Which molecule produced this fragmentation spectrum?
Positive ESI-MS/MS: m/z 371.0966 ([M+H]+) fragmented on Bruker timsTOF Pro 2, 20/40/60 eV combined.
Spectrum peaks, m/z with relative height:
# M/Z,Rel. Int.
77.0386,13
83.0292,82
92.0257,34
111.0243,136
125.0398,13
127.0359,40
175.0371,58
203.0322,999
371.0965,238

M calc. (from [M+H]+): 371.0966 - 1.0073 = 370.0893 Da
Against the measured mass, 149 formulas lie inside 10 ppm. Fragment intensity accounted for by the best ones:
C10H19FN6O4S2 0.0 ppm, 100%
C15H13F3N4O4 +1.2 ppm, 100%
C12H14F4N4O5 -1.9 ppm, 100%
Both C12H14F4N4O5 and C15H13F3N4O4 rationalize the MS/MS pattern to the same extent, and the correct formula is C15H13F3N4O4 (+1.2 ppm, RDBE 10).
Fragment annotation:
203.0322 C9H6F3O2+, loss of C6H8N4O2
175.0371 C8H6F3O+, loss of C7H8N4O3
127.0359 C7H5F2+, loss of C8H9FN4O4
Answer: C15H13F3N4O4, O=C(O)C1Cn2cnnc2CN1C(=O)c1ccc(OCC(F)(F)F)cc1
